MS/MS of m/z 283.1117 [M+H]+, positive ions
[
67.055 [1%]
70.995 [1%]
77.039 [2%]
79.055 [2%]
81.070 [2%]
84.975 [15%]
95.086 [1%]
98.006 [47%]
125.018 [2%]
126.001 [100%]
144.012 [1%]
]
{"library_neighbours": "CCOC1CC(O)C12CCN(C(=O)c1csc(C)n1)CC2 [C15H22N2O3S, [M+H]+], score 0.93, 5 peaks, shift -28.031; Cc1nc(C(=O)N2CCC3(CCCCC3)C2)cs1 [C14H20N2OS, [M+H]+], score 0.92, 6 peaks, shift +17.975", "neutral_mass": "282.1038", "candidate_formulas": "C13H18N2O3S (+2.2 ppm), C11H20F2N2S2 (+2.9 ppm), C9H17F2N4O2P (-4.6 ppm); 30 CHNOPSFCl formulas within 10 ppm", "formula": "C13H18N2O3S", "fragments": "126.001 C5H4NOS+, 98.006 C4H4NS+", "smiles": "Cc1nc(C(=O)N2CCCCC2CCC(=O)O)cs1", "instrument": "Bruker timsTOF Pro 2", "collision_energy": "60 eV", "ccs": "161.3"}
